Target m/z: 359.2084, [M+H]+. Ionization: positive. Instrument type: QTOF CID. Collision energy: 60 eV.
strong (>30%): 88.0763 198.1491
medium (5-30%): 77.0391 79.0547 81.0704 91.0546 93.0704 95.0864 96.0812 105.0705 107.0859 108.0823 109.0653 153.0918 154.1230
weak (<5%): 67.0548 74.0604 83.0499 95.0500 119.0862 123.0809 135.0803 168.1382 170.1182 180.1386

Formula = C19H26N4O3
Smiles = Cc1ccnc(-c2noc(CN3CC4(CCOCC4)CCC3CO)n2)c1
Name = (2-{[3-(4-methylpyridin-2-yl)-1,2,4-oxadiazol-5-yl]methyl}-9-oxa-2-azaspiro[5.5]undecan-3-yl)methanol
